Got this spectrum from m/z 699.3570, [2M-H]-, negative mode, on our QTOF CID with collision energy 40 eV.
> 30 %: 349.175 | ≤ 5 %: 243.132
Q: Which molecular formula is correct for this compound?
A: C16H25F3N2O3
Q: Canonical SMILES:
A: CC(CC(=O)O)N1CCN(C(=O)C2CCCC(C(F)(F)F)C2)CC1
